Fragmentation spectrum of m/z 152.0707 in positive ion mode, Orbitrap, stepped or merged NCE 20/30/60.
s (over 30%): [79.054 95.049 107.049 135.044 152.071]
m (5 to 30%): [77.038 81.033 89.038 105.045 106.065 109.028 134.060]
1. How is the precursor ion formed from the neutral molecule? [M+H-H2O]+
2. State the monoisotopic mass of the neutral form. 169.0739
3. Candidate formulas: C8H11NO3 (+0.6 ppm), C6H13F2NS (+1.8 ppm)
4. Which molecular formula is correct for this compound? C8H11NO3
5. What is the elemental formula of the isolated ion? C8H10NO2+
6. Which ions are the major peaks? 135.044 C8H7O2+; 134.060 C8H8NO+; 107.049 C7H7O+; 106.065 C7H8N+; 95.049 C6H7O+; 81.033 C5H5O+; 79.054 C6H7+; 77.038 C6H5+
7. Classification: Phenols / Benzenediols
8. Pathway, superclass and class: Alkaloids; Tyrosine alkaloids
9. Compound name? norepinephrine
10. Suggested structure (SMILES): NCC(O)c1ccc(O)c(O)c1
